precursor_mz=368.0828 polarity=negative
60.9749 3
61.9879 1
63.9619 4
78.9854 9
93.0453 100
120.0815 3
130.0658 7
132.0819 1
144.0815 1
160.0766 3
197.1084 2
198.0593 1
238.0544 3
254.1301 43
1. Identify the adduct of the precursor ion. [M+Cl]-
2. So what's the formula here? C16H19N3O3S
3. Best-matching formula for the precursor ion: C16H19ClN3O3S-
4. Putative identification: 2-[2,5-dimethyl(methylsulfonyl)anilino]-N-(3-pyridinyl)acetamide
5. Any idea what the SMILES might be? Cc1ccc(C)c(N(CC(=O)Nc2cccnc2)S(C)(=O)=O)c1
6. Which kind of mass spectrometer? Orbitrap ID-X
7. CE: NCE 60
